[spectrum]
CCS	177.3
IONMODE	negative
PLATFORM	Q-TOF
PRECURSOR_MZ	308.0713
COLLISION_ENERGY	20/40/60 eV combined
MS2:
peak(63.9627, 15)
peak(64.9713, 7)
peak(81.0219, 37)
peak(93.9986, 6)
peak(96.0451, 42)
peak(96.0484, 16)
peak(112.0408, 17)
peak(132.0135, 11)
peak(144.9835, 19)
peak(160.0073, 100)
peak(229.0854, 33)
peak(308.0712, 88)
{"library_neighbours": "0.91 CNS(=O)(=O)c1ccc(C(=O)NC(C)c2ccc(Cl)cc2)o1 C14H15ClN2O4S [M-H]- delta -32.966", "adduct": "[M-H]-", "formula": "C13H15N3O4S", "fragments": "160.0073 C5H6NO3S-; 144.9835 C4H3NO3S-; 132.0135 C4H6NO2S-; 112.0408 C5H6NO2-; 93.9986 CH4NO2S-; 81.0219 C4H3NO-; 64.9713 HO2S-; 63.9627 O2S-", "rdbe": "8", "smiles": "CNS(=O)(=O)c1ccc(C(=O)NC(C)c2ccccn2)o1"}
